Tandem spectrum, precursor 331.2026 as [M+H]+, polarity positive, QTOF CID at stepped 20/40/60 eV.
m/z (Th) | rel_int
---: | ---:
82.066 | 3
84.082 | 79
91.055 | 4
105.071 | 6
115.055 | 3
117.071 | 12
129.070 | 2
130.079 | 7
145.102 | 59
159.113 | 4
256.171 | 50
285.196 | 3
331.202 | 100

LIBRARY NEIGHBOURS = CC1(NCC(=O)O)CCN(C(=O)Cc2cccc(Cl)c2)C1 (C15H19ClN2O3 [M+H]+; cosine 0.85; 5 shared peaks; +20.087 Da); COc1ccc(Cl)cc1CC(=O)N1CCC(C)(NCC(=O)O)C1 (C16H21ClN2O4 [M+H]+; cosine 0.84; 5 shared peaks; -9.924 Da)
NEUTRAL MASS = 330.1943
FORMULA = C19H26N2O3
PRECURSOR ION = C19H27N2O3+
FRAGMENTS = 256.171 C17H22NO+, 159.113 C7H15N2O2+, 145.102 C11H13+, 130.079 C10H10+, 117.071 C9H9+, 105.071 C8H9+, 91.055 C7H7+, 84.082 C5H10N+
SMILES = CC1(NCC(=O)O)CCN(C(=O)Cc2ccc3c(c2)CCCC3)C1
NAME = 2-({3-methyl-1-[2-(5,6,7,8-tetrahydronaphthalen-2-yl)acetyl]pyrrolidin-3-yl}amino)acetic acid
